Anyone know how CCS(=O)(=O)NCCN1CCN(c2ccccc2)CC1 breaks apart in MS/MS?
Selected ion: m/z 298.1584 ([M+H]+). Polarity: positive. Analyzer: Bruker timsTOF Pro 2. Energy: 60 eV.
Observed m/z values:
104.050/1.00 [C7H6N+],77.039/0.94 [C6H5+],120.081/0.69 [C8H10N+],132.081/0.52 [C9H10N+],160.100/0.39 [C10H12N2+],118.065/0.39 [C8H8N+],91.055/0.23 [C7H7+],145.076/0.19 [C9H9N2+],117.058/0.17 [C8H7N+],131.065/0.16 [C5H11N2S+],103.055/0.15 [C8H7+],159.092/0.14 [C10H11N2+],70.066/0.14 [C4H8N+],106.066/0.13 [C7H8N+],84.082/0.12 [C5H10N+],93.058/0.10 [C6H7N+]
